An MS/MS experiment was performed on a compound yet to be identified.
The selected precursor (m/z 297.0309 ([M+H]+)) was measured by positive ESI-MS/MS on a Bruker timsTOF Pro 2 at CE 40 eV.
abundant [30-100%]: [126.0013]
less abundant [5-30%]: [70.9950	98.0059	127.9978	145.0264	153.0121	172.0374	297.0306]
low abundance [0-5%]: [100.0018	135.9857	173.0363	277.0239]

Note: [M+H]+ assumed; M = 297.0309 - 1.0073 = 296.0236 Da.
formula_candidates=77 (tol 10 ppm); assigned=C13H7F3N2OS; error=+1.7 ppm; rdbe=10
Given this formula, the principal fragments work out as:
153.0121 C6H5N2OS+, loss of C7H3F3
145.0264 C7H4F3+, loss of C6H4N2OS
The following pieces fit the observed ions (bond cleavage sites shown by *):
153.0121 *Oc1ncnc2ccsc12
145.0264 *c1cccc(C(F)(F)F)c1
Answer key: 4-[3-(trifluoromethyl)phenoxy]thieno[3,2-d]pyrimidine (C13H7F3N2OS); SMILES FC(F)(F)c1cccc(Oc2ncnc3ccsc23)c1
